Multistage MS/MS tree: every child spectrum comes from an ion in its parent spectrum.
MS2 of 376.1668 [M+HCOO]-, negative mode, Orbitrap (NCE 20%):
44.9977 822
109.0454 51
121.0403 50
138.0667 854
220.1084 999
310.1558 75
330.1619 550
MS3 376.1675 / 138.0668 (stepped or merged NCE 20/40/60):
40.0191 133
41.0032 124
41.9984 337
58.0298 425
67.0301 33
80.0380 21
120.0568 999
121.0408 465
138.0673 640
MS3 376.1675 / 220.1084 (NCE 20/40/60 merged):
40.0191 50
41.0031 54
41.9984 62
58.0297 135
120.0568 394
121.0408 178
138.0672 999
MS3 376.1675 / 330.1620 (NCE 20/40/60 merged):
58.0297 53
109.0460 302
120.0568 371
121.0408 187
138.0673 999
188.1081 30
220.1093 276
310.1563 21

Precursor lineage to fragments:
C19H23FN3O4-, minus C13H15FO3 gives C6H8N3O-
C19H23FN3O4-, minus C8H9FO2 gives C11H14N3O2-
C19H23FN3O4-, minus CH2O2 gives C18H21FN3O2-
formula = C18H22FN3O2
smiles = O=C(CCc1cnc[nH]1)N1CCC(O)(Cc2ccccc2F)CC1
